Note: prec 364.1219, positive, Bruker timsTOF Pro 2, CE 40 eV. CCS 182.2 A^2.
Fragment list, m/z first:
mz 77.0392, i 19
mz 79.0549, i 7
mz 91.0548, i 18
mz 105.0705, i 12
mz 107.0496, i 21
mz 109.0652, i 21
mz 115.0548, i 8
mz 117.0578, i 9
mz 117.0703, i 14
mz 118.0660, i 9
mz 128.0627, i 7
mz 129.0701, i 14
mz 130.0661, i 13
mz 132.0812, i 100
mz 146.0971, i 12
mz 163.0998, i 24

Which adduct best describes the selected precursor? [M+H]+. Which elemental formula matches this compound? C18H21NO5S. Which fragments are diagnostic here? 91.0548 = benzyl/tropylium, 77.0392 = phenyl. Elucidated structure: c1cc(OC)c(S(=O)(=O)N2CCOC(c3ccccc3)C2)cc1OC. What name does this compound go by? 4-(2,5-dimethoxybenzenesulfonyl)-2-phenylmorpholine.
